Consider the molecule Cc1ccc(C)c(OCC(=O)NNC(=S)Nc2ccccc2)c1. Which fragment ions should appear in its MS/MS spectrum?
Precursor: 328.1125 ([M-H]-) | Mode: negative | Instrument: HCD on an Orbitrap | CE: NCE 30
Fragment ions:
large (>30%): 121.065. medium (5-30%): 117.045 193.097. small (<5%): 41.998 120.081.
